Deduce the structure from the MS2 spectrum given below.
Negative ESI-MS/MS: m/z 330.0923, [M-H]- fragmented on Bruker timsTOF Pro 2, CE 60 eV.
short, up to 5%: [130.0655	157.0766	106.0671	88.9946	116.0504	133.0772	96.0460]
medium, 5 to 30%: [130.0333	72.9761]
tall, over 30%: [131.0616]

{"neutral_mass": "331.0991", "precursor_ion": "C16H16N3O3S-", "fragments": "130.0333 C5H8NOS-; 72.9761 C2HOS-", "formula": "C16H17N3O3S", "smiles": "C=CCNC(=O)CSc1nc(O)cc(=O)n1-c1ccccc1C"}
